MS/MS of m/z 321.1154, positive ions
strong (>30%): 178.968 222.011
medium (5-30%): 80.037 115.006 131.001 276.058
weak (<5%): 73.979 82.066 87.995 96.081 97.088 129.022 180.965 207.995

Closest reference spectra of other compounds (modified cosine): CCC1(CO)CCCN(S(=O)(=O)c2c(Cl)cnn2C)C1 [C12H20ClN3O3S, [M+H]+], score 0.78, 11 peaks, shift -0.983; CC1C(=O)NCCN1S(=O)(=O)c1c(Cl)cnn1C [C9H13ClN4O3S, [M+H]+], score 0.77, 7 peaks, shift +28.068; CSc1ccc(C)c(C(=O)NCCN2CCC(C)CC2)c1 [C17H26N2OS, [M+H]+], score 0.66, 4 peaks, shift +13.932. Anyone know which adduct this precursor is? [M+H]+. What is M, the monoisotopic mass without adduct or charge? 320.1074. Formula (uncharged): C12H21ClN4O2S. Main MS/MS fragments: 276.058 C10H15ClN3O2S+, 222.011 C6H9ClN3O2S+, 178.968 C4H4ClN2O2S+, 115.006 C4H4ClN2+, 96.081 C6H10N+, 80.037 C4H4N2+. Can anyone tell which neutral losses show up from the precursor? C2H7N (dimethylamine or ethylamine) to 276.058. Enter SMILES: CN(C)C1CCCN(S(=O)(=O)c2c(Cl)cnn2C)CC1. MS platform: Bruker timsTOF Pro 2. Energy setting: 40 eV. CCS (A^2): 165.0.
